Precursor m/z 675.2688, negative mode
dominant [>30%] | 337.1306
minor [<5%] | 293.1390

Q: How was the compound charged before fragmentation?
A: [2M-H]-
Q: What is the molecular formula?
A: C18H18N4O3
Q: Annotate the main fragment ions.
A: 337.1306 C18H17N4O3-
Q: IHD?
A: 12
Q: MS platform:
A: Bruker timsTOF Pro 2
Q: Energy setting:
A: 20 eV
Q: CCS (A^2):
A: 248.8
